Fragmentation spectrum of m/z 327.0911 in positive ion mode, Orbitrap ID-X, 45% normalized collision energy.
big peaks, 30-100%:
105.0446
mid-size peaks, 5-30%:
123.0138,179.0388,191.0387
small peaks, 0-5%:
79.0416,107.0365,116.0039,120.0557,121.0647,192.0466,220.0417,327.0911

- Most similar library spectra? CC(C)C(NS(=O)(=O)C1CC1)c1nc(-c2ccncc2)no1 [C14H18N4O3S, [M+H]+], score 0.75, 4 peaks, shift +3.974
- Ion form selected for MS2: [M+H-H2O]+
- Determine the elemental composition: C16H16N4O3S
- Enter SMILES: Cc1cccc(OCC(=O)NC(=S)NNC(=O)c2ccncc2)c1
